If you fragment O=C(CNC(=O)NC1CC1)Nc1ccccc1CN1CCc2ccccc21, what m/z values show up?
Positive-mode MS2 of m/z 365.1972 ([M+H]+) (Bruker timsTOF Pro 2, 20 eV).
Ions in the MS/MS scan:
{163.087, 100.0} C9H11N2O+
{365.198, 92.7} C21H25N4O2+
{246.125, 87.8} C13H16N3O2+
{189.067, 76.0} C10H9N2O2+
{282.161, 74.9} C17H20N3O+
{225.140, 16.3} C15H17N2+
{106.066, 15.7} C7H8N+
{308.141, 15.3} C18H18N3O2+
{141.067, 9.9} C6H9N2O2+
{132.081, 4.9} C9H10N+
{135.093, 3.2} C8H11N2+
